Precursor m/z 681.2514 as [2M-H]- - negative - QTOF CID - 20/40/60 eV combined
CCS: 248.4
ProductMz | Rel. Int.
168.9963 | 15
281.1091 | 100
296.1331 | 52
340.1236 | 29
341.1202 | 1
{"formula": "C16H23NO5S", "precursor_ion": "C32H45N2O10S2-", "fragments": "340.1236 C16H22NO5S-, 296.1331 C15H22NO3S-, 168.9963 C7H5O3S-", "groups": "carboxylic acid; methoxy; sulfonamide; benzene ring; pyrrolidine", "smiles": "COc1ccc(CC(=O)O)cc1S(=O)(=O)N1CCCC1C(C)C", "name": "2-(4-methoxy-3-{[2-(propan-2-yl)pyrrolidin-1-yl]sulfonyl}phenyl)acetic acid"}
